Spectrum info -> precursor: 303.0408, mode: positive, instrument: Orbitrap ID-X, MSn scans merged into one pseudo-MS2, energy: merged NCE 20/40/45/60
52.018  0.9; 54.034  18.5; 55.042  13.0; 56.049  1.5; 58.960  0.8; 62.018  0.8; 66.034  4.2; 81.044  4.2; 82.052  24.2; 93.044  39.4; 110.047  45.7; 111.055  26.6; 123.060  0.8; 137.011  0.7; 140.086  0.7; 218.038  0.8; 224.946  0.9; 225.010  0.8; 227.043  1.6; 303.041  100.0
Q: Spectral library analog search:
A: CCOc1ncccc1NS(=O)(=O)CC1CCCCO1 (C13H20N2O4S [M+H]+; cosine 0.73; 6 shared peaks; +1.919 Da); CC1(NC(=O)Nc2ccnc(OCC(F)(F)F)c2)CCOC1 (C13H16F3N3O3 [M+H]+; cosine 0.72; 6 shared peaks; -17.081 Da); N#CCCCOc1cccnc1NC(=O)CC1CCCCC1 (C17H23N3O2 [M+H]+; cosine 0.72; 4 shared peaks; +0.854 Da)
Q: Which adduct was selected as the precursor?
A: [M+H]+
Q: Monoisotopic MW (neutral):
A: 302.0337
Q: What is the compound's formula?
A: C12H9F3N2O2S
Q: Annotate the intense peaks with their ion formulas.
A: 93.044 C5H5N2+
Q: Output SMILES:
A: Nc1cccnc1S(=O)(=O)c1cccc(C(F)(F)F)c1
Q: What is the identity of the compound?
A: 2-{[3-(trifluoromethyl)phenyl]sulfonyl}-3-pyridinamine
